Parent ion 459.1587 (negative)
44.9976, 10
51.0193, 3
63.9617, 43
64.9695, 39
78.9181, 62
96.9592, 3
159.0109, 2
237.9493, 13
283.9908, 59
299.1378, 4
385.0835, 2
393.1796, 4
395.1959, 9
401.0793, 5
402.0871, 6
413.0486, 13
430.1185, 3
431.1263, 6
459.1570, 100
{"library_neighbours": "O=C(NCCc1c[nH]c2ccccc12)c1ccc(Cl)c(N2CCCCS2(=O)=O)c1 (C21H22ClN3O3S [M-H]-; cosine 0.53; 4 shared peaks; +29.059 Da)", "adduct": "[M-H]-", "formula": "C23H28N2O6S", "precursor_ion": "C23H27N2O6S-", "fragments": "395.1959 C23H27N2O4-; 64.9695 HO2S-; 63.9617 O2S-", "smiles": "CCOc1cc(NC(=O)c2ccccc2)c(OCC)cc1NC(=O)CC1CCS(=O)(=O)C1", "instrument": "Orbitrap ID-X", "collision_energy": "20% (normalized)"}
